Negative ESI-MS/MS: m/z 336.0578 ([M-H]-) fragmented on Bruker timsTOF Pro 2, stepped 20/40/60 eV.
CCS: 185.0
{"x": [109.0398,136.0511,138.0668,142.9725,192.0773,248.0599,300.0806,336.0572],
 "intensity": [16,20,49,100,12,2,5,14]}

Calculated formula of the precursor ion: C15H15ClN3O2S-. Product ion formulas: 300.0806 C15H14N3O2S-, 192.0773 C9H10N3O2-, 142.9725 C6H4ClS-, 138.0668 C6H8N3O-, 136.0511 C6H6N3O-, 109.0398 C5H5N2O-. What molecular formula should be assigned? C15H16ClN3O2S. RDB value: 9. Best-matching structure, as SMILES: CC(Sc1ccccc1Cl)C(=O)NCc1nc(C)cc(=O)[nH]1. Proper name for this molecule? 2-[(2-chlorophenyl)sulfanyl]-N-[(4-methyl-6-oxo-1,6-dihydropyrimidin-2-yl)methyl]propanamide.
